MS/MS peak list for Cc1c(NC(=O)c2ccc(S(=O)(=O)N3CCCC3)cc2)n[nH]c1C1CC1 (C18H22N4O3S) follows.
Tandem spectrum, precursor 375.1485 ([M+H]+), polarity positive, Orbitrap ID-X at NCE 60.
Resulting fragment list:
> 30 % at m/z 174.0911 / 223.1103.
5–30 % at m/z 70.0647 [C4H8N+] / 95.0488 / 146.0961 / 222.1020 [C14H12N3+] / 224.1189 [C14H14N3+] / 241.1207.
